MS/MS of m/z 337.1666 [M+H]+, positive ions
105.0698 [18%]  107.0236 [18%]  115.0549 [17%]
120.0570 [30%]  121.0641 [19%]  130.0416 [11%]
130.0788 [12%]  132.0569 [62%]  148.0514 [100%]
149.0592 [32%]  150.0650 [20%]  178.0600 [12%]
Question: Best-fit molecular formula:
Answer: C19H20N4O2
Question: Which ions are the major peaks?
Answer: 148.0514 C7H6N3O+, 132.0569 C7H6N3+, 120.0570 C6H6N3+
Question: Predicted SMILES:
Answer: Cc1ccccc1C1CCN(C(=O)c2cc(=O)[nH]c3ncn(C)c23)C1
Question: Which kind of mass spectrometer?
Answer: Bruker timsTOF Pro 2
Question: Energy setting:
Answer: 60 eV
Question: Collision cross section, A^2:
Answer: 180.5
